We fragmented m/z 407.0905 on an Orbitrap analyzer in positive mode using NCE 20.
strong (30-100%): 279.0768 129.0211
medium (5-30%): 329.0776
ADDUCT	[M+H]+
NEUTRAL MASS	406.0833
FORMULA	C21H15ClN4O3
GROUPS	amide; methoxy; nitrile; benzene ring; pyridine; aryl chloride
SMILES	COc1ccc(NC(=O)c2ccc(C#N)cc2)c(C(=O)Nc2ccc(Cl)cn2)c1
